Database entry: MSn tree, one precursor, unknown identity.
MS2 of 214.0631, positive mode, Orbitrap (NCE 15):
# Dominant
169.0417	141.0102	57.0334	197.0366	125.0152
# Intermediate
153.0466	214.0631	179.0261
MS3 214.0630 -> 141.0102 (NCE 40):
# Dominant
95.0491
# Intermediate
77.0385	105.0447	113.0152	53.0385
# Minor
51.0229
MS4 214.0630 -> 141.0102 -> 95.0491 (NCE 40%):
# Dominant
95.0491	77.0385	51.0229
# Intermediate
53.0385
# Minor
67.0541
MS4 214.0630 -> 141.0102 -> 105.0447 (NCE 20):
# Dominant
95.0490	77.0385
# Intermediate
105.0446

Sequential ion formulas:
C10H13ClNO2+ -(C3H7NO)-> C7H6ClO+
adduct	[M+H]+
formula	C10H12ClNO2
class	Carboxylic acids and derivatives
smiles	CCC(N)(C(=O)O)c1cccc(Cl)c1
